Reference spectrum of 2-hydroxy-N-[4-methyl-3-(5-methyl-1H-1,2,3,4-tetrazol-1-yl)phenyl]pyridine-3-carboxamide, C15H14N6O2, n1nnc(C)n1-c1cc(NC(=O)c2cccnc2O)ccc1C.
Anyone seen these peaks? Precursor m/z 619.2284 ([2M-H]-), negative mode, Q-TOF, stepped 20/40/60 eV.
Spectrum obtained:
| m/z | rel. int. | ion |
|---|---|---|
| 309.110 | 100 | C15H13N6O2- |
| 281.104 | 21 |  |
| 160.088 | 16 |  |
| 263.094 | 15 |  |
| 240.077 | 11 |  |
| 186.068 | 3 |  |
| 145.065 | 3 |  |
| 237.115 | 3 |  |
